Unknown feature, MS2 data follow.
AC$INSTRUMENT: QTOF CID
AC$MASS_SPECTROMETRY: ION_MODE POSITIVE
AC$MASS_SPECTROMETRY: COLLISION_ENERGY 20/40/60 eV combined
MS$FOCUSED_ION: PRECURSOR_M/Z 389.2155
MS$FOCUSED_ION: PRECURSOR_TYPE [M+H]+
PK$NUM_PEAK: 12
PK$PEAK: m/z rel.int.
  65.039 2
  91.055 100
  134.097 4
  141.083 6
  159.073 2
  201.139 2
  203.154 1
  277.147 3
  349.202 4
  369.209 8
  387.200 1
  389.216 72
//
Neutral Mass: 388.2075
Precursor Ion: C21H27F2N4O+
Fragments: 369.209 C21H26FN4O+, 349.202 C21H25N4O+, 141.083 C7H10FN2+, 134.097 C9H12N+, 91.055 C7H7+
Neutral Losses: FH (hydrogen fluoride) to 369.209
Diagnostic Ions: 91.055 = benzyl/tropylium
Formula: C21H26F2N4O
Rdbe: 10
Groups: amide, tertiary amine, benzene ring, pyrrolidine, pyrazole
Smiles: Cc1nn(C(F)F)c(C)c1CC(=O)N1CC2CN(Cc3ccccc3)CC2C1
